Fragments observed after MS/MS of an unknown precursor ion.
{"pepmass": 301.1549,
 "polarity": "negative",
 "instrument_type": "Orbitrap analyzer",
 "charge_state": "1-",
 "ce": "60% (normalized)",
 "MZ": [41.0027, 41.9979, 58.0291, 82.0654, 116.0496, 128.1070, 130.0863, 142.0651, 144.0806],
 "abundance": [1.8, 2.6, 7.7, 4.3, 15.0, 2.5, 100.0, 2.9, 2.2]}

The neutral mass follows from [M-H]- as 301.1549 + 1.0073 = 302.1622 Da.
The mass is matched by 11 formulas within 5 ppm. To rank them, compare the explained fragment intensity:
C17H22N2O3 -2.9 ppm, 100%
C11H23N6O2P +0.5 ppm, 98%
C10H19FN8O2 +2.2 ppm, 98%
Fragment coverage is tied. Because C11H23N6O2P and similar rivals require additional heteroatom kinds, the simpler C17H22N2O3 is chosen (-2.9 ppm; RDBE 8).
MS2 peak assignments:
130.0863 C6H12NO2-, loss of C11H9NO
116.0496 C8H6N-, loss of C9H15NO3
82.0654 C5H8N-, loss of C12H13NO3
58.0291 C2H4NO-, loss of C15H17NO2
Annotation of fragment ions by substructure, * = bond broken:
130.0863 *NC(CCCC)C(=O)O
116.0496 *c1c[nH]c2ccccc12
82.0654 *NC(*)CCCC
58.0291 *CC(=O)N*
Solution: N-[3-(1H-indol-3-yl)propanoyl]norleucine (C17H22N2O3), SMILES CCCCC(NC(=O)CCc1c[nH]c2ccccc12)C(=O)O.
